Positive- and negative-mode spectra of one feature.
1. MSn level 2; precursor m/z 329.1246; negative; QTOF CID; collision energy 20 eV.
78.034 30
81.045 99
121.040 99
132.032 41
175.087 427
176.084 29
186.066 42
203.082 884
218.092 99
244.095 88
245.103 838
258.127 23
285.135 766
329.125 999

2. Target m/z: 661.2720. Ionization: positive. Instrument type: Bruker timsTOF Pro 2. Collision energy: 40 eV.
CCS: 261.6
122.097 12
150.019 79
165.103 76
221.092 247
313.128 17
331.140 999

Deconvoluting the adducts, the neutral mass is 330.1319 from 329.1246 as [M-H]-, 330.1324 from 661.2720 as [2M+H]+.
Molecular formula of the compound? C16H18N4O4
Fragment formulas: from the [2M+H]+ precursor, 331.140 C16H19N4O4+; 221.092 C11H13N2O3+; 165.103 C9H13N2O+; 150.019 C7H4NO3+
Propose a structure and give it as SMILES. c1c(C(=O)O)cncc1C(=O)NC(c1nc(C2CC2)no1)C(C)C
